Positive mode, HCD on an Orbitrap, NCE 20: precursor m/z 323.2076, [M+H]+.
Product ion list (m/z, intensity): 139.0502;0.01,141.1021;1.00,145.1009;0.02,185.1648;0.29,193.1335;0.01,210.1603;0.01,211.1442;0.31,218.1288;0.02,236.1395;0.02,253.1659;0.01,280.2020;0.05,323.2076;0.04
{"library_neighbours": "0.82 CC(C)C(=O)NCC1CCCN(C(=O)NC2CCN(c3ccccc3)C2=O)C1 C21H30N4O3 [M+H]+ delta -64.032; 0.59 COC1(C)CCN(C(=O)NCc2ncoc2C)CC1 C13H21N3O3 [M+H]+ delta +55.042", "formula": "C16H26N4O3", "precursor_ion": "C16H27N4O3+", "smiles": "Cc1noc(C)c1NC(=O)N1CCCC(CNC(=O)C(C)C)C1", "name": "N-(3,5-dimethyl-1,2-oxazol-4-yl)-3-[(2-methylpropanamido)methyl]piperidine-1-carboxamide"}
